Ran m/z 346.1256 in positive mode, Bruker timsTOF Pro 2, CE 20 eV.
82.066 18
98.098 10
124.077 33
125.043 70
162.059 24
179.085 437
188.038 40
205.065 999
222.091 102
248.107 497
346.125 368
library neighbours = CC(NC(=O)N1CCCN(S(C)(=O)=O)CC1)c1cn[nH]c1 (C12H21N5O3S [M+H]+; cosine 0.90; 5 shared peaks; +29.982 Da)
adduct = [M+H]+
candidate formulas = C14H23N3O3S2 (+0.7 ppm), C14H26ClF2NS2 (+5.8 ppm), C17H17ClFN5 (+7.7 ppm), C15H13F2N7O (+9.7 ppm), C14H16ClN9 (-9.8 ppm); 68 CHNOPSFCl formulas within 10 ppm
formula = C14H23N3O3S2
groups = sulfonamide, urea, piperidine, thiophene
smiles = CC(Cc1cccs1)NC(=O)N1CCC(CS(N)(=O)=O)CC1
